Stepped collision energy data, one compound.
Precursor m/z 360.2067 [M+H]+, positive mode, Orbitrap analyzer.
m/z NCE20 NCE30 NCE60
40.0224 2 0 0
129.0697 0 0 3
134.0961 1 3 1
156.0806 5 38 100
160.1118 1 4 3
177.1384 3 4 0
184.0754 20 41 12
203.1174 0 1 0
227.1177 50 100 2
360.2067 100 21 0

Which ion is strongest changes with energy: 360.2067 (C23H26N3O+) at the low end, 156.0806 (C11H10N+) at the high end.
{"fragments": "227.1177 C14H15N2O+, 184.0754 C12H10NO+, 156.0806 C11H10N+", "formula": "C23H25N3O", "smiles": "C1CN(CCNC(=O)Cc2cccn2-c2ccccc2)Cc2ccccc21", "name": "2-(1-PHENYL-1H-PYRROL-2-YL)-N-[2-(1,2,3,4-TETRAHYDROISOQUINOLIN-2-YL)ETHYL]ACETAMIDE"}
